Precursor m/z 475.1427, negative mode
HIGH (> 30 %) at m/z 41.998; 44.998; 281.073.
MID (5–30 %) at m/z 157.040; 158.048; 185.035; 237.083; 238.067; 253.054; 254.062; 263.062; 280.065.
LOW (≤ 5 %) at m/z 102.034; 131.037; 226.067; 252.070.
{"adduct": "[M+HCOO]-", "neutral_mass": "430.1441", "formula": "C24H19FN4O3", "diagnostic_ions": "41.998 = cyanate", "smiles": "c1cc(CNC(=O)c2ccccc2-c2ncc(-c3ccc(F)cc3)o2)ccc1NC(N)=O", "instrument": "Orbitrap ID-X", "collision_energy": "NCE 60"}
